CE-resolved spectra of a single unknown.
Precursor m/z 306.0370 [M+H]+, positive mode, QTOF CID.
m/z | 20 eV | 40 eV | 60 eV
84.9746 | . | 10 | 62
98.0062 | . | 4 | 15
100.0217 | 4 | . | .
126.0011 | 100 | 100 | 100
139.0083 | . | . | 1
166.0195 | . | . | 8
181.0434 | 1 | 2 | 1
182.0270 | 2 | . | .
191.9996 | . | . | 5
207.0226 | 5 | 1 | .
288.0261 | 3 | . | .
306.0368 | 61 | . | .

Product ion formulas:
126.0011 C5H4NOS+; 98.0062 C4H4NS+
Empirical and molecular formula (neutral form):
C13H11N3O2S2
Report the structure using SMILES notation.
O(C)c1cccc2sc(NC(=O)c3csnc3C)nc12
Which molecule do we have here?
N-(4-methoxy-1,3-benzothiazol-2-yl)-3-methyl-1,2-thiazole-4-carboxamide
